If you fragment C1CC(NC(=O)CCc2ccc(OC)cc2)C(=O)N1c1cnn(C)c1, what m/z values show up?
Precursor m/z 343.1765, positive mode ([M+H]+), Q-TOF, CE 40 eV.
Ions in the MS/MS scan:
dominant (> 30 %): m/z 110.072 [C5H8N3+]	121.066 [C8H9O+]	164.083 [C8H10N3O+]
intermediate (5–30 %): m/z 136.051 [C6H6N3O+]	136.088 [C7H10N3+]	181.109 [C8H13N4O+]
minor (≤ 5 %): m/z 108.056 [C5H6N3+]
Collision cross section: 179.4
